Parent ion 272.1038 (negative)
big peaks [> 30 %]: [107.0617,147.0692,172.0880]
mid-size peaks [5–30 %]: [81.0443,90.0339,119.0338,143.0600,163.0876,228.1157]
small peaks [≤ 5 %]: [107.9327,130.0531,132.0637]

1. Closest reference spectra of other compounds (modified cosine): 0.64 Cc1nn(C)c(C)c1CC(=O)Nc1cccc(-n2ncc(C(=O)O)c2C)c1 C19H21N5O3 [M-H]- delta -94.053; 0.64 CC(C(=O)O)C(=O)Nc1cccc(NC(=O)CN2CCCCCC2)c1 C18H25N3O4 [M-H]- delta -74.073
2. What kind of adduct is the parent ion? [M-H]-
3. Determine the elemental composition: C14H15N3O3
4. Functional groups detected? carboxylic acid; amide; benzene ring; pyrazole
5. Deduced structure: c1c(NC(=O)CC)cccc1-n1ncc(C(=O)O)c1C
6. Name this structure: 5-methyl-1-(3-propanamidophenyl)-1H-pyrazole-4-carboxylic acid
7. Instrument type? Bruker timsTOF Pro 2
8. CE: 40 eV
9. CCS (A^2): 184.8
